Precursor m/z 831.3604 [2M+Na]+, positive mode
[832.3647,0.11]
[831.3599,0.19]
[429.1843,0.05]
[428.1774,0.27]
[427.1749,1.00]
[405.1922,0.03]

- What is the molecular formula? C23H24N4O3
- Parent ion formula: C46H48N8NaO6+
- Instrument: Bruker timsTOF Pro 2
- Energy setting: 20 eV
- CCS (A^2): 284.1
